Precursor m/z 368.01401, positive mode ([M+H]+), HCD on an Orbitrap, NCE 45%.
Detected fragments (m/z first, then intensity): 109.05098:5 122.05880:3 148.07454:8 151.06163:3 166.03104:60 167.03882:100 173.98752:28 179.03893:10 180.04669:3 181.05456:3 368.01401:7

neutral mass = 367.0061
fragments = 181.05456 C7H9N4S+, 179.03893 C7H7N4S+, 173.98752 C7H6Cl2N+, 167.03882 C6H7N4S+
formula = C14H11Cl2N5OS
rdbe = 11
groups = amide; thioether; benzene ring; pyrimidine; aryl chloride
name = N-(2,6-dichlorophenyl)-2-[(7-methyl[1,2,4]triazolo[4,3-a]pyrimidin-5-yl)sulfanyl]acetamide
smiles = Cc1cc(SCC(=O)Nc2c(Cl)cccc2Cl)n2cnnc2n1
